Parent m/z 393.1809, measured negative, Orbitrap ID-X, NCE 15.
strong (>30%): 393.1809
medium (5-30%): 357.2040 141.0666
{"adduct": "[M+Cl]-", "candidate_formulas": "C18H26N6O2 (-0.6 ppm), C18H34N2OS2 (+0.7 ppm), C10H28ClFN10O (-1.4 ppm), C13H27ClN10 (+1.8 ppm), C15H27FN6O3 (-3.8 ppm); 19 CHNOPSFCl formulas within 5 ppm", "formula": "C18H26N6O2", "neutral_losses": "ClH (hydrogen chloride) to 357.2040", "smiles": "CCCc1c(NC(=O)NC(CCC)C(N)=O)cnn1-c1cc(C)ccn1", "name": "(2S)-2-({[1-(4-methylpyridin-2-yl)-5-propyl-1H-pyrazol-4-yl]carbamoyl}amino)pentanamide"}
